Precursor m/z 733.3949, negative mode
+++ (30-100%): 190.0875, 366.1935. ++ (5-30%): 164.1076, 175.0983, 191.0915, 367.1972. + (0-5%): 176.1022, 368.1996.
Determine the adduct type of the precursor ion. [2M-H]-
Neutral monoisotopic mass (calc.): 367.2008
So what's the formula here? C20H25N5O2
Q: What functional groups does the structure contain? phenol, urea, benzene ring, pyridine, pyrazole
Top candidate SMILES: CC(CCc1ccc(O)cc1)NC(=O)Nc1cnc2c(cnn2C(C)C)c1
Instrument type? Bruker timsTOF Pro 2
Energy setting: 40 eV
CCS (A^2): 273.3
